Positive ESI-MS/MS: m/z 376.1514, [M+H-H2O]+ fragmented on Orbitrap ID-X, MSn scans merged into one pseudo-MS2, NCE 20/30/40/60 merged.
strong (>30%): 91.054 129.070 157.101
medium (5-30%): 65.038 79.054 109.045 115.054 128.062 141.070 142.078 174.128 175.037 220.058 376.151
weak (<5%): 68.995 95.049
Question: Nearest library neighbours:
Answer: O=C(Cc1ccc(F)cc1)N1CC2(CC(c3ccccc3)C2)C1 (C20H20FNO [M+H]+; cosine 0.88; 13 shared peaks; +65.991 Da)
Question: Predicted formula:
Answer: C21H22F3NO3
Question: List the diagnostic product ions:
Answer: 91.054 = benzyl/tropylium
Question: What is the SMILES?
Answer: O=C(Cc1ccc(OC(F)(F)F)cc1)NC1CCC(O)(c2ccccc2)CC1
